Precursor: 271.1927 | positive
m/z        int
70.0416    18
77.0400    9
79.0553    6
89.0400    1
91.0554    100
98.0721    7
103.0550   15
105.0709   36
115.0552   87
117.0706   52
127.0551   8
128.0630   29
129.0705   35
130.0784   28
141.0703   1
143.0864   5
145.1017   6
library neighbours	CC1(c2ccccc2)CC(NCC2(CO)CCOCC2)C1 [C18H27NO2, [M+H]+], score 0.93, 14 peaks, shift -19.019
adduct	[M+H]+
formula	C16H22N4
fragments	130.0784 C10H10+, 129.0705 C10H9+, 128.0630 C10H8+, 117.0706 C9H9+, 115.0552 C9H7+, 105.0709 C8H9+, 91.0554 C7H7+, 70.0416 C2H4N3+
diagnostic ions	77.0400 = phenyl
smiles	CCn1ncnc1CNC1CC(C)(c2ccccc2)C1
instrument	Bruker timsTOF Pro 2
collision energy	60 eV
